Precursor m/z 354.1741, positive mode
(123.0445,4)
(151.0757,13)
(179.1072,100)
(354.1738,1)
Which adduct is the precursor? [M+H]+. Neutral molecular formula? C18H27NO4S. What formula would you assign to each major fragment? 179.1072 C11H15O2+; 151.0757 C9H11O2+. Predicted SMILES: CCOc1ccc(CN2CCC3CCC(C2)S3(=O)=O)cc1OCC. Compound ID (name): 3-[(3,4-diethoxyphenyl)methyl]-9lambda6-thia-3-azabicyclo[4.2.1]nonane-9,9-dione. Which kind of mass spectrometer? Bruker timsTOF Pro 2. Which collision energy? 20 eV. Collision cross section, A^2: 187.7.
